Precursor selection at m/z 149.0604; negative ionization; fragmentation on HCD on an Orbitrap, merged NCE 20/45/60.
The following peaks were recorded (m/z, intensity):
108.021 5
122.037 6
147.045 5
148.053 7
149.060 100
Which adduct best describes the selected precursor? [M-H]-. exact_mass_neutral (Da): 150.0681. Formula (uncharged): C9H10O2. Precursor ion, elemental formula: C9H9O2-. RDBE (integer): 5.
